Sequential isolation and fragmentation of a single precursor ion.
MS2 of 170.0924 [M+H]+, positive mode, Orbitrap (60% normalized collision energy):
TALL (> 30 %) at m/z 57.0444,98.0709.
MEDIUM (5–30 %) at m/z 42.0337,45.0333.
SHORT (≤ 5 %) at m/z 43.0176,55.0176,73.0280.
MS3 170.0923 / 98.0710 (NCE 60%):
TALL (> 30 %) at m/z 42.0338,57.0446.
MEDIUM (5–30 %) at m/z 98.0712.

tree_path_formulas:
C7H12N3O2+, minus C3H4O2 gives C4H8N3+
1. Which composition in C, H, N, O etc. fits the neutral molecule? C7H11N3O2
2. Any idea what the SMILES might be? Cc1nc(C)n(CCC(=O)O)n1
